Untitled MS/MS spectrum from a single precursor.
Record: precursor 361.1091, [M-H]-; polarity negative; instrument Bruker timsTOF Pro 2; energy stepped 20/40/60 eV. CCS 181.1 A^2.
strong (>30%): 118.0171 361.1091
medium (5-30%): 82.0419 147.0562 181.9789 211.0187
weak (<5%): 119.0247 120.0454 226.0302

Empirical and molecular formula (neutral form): C15H18N6O3S
Propose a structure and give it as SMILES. CCc1noc2ncc(S(=O)(=O)NC3CCCn4nc(C)nc43)cc12
Name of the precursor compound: 3-ethyl-N-{2-methyl-5H,6H,7H,8H-[1,2,4]triazolo[1,5-a]pyridin-8-yl}-[1,2]oxazolo[5,4-b]pyridine-5-sulfonamide
